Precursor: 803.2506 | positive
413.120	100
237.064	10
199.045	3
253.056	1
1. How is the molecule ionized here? [2M+Na]+
2. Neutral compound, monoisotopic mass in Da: 390.1304
3. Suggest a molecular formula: C19H17F3N4O2
4. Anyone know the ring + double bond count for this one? 12
5. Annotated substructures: amide, benzene ring, pyridine, pyrimidine, trifluoromethyl
6. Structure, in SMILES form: Cc1cccc2c(=O)n(CCC(=O)N(CC(F)(F)F)c3ccccn3)cnc12
7. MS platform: Bruker timsTOF Pro 2
8. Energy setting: 20/40/60 eV combined
9. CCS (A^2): 267.6
